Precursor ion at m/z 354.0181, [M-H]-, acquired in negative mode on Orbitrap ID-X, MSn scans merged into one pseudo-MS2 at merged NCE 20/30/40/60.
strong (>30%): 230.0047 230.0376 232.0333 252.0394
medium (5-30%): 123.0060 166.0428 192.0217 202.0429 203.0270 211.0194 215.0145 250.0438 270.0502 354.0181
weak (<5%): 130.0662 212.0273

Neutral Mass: 355.0257
Fragments: 270.0502 C13H11ClF2NO-; 252.0394 C13H9ClF2N-; 250.0438 C13H10ClFNO-; 230.0047 C9H9ClNO2S-; 202.0429 C12H9ClN-; 192.0217 C10H7ClNO-; 166.0428 C9H9ClN-; 123.0060 C4H2F3O-
Formula: C13H13ClF3NO3S
Rdbe: 6
Smiles: CN(C(=O)CCC(F)(F)F)C1CS(=O)(=O)c2ccc(Cl)cc21
